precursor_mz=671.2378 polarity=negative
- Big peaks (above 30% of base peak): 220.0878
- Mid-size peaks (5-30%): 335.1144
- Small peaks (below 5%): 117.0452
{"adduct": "[2M-H]-", "formula": "C18H16N4O3", "fragments": "335.1144 C18H15N4O3-; 220.0878 C14H10N3-", "groups": "carboxylic acid, amide, benzene ring", "smiles": "CN(CC(=O)O)C(=O)c1nc(-c2ccccc2)n(-c2ccccc2)n1", "instrument": "Bruker timsTOF Pro 2", "collision_energy": "60 eV", "ccs": "247.3"}
